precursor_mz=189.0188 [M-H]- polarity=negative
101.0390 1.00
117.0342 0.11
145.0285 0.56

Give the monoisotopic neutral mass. 190.0266
Formula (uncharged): C10H6O4
Structural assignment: O=C(O)c1cc(=O)c2ccccc2o1
What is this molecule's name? chromocarb
Instrument: Orbitrap ID-X
Which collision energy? NCE 60%
